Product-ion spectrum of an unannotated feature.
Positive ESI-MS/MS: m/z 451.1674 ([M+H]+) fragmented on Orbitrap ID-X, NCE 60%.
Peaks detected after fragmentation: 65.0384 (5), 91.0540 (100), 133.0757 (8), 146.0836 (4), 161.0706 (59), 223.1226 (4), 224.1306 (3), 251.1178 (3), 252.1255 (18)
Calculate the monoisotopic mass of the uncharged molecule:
450.1613
Assigned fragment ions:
251.1178 C16H15N2O+, 223.1226 C15H15N2+, 161.0706 C9H9N2O+, 146.0836 C9H10N2+, 133.0757 C8H9N2+, 91.0540 C7H7+
Propose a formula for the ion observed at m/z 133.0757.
C8H9N2+
Assigned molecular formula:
C25H26N2O4S
In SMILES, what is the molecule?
CCOc1ccc(C)cc1S(=O)(=O)Nc1ccc2c(c1)CCC(=O)N2Cc1ccccc1
